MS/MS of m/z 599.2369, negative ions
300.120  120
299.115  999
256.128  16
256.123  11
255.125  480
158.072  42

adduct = [2M-H]-
formula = C15H16N4O3
fragments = 299.115 C15H15N4O3-, 255.125 C14H15N4O-, 158.072 C9H8N3-
groups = carboxylic acid; amide; benzene ring; pyrrolidine
smiles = C(=O)(O)C1CCN(C(=O)c2ccc(-c3nnc(C)[nH]3)cc2)C1
instrument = Bruker timsTOF Pro 2
collision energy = 40 eV
ccs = 235.4
